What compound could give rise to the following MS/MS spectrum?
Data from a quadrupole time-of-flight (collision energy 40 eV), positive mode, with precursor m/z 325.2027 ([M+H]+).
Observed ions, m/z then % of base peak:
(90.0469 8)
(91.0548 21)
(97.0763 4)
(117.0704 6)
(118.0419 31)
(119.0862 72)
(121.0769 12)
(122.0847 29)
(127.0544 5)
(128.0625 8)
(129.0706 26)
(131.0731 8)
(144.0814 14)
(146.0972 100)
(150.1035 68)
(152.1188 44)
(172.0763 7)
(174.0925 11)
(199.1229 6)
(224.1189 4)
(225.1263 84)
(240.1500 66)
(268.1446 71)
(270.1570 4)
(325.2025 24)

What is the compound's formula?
C19H24N4O
Putative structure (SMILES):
CCc1nc(C)cc(N(C)Cc2ccc(C(=O)NC3CC3)cc2)n1
